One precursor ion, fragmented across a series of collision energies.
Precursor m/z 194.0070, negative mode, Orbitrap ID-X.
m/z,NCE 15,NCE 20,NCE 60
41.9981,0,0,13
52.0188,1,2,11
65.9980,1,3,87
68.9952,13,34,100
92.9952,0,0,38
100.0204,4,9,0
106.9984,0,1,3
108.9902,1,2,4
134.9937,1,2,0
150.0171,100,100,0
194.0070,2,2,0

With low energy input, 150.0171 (C5H3F3NO-) is the prominent product ion; with high energy input, 68.9952 (CF3-) is.
Q: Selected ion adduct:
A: [M-H]-
Q: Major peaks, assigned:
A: 150.0171 C5H3F3NO-; 68.9952 CF3-; 65.9980 C3NO-; 52.0188 C3H2N-
Q: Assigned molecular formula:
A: C6H4F3NO3
Q: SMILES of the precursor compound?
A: Cc1noc(C(F)(F)F)c1C(=O)O
